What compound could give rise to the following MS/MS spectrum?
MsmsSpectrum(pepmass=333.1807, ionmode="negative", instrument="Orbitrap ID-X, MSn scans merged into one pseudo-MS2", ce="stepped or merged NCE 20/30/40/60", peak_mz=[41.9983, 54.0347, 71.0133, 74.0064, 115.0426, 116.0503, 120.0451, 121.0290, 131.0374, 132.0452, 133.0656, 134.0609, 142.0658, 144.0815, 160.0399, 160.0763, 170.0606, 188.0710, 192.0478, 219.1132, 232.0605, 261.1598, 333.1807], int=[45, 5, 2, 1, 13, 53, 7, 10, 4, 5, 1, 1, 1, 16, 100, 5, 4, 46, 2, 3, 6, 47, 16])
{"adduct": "[M-H]-", "formula": "C18H26N2O4", "class": "Amino acids, peptides, and analogues", "smiles": "CCCN(CCC)C(=O)C(CCC(=O)O)NC(=O)c1ccccc1", "name": "proglumide"}
